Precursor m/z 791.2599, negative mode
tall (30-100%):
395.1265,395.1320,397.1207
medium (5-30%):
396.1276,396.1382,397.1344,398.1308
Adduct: [2M-H]-. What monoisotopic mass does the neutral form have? 396.1353. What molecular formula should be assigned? C21H21ClN4O2. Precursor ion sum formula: C42H41Cl2N8O4-. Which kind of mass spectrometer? Bruker timsTOF Pro 2. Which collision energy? 40 eV. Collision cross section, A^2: 279.2.
